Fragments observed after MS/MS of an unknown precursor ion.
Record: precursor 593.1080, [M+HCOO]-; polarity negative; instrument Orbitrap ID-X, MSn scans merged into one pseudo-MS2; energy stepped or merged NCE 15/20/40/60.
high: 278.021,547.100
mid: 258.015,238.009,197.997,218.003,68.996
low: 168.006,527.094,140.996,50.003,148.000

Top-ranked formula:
C23H16F8N4O3
So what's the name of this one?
APS6-45
Structure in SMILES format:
CNC(=O)c1cc(Oc2ccc(NC(=O)Nc3cc(C(F)(C(F)(F)F)C(F)(F)F)ccc3F)cc2)ccn1
